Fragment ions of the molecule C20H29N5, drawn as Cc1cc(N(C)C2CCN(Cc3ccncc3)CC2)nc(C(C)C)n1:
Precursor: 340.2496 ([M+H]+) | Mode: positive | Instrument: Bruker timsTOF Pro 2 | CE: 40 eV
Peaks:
92.050  10 | 119.061  2 | 121.077  7 | 137.108  2 | 166.135  21 | 173.108  4 | 175.124  100 | 340.251  7
CCS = 196.1
